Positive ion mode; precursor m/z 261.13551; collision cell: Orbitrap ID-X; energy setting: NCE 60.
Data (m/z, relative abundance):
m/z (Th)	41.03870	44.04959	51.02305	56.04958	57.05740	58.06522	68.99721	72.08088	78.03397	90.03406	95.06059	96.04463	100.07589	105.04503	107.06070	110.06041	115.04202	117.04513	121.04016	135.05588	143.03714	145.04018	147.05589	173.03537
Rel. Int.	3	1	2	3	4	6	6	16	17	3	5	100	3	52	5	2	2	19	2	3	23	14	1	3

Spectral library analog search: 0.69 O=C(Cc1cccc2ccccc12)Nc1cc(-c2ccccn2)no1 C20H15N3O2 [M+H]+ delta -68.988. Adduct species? [M+H]+. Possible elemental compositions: C8H19F3N4S (-0.1 ppm), C10H17FN4O3 (-0.9 ppm), C11H21N2O3P (-2.9 ppm), C13H16N4O2 (+3.5 ppm), C12H21ClN2O2 (-3.5 ppm). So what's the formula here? C13H16N4O2. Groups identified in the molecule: amide, secondary amine, pyridine. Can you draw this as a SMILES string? CNC(C)CNC(=O)c1cc(-c2ccccn2)no1.
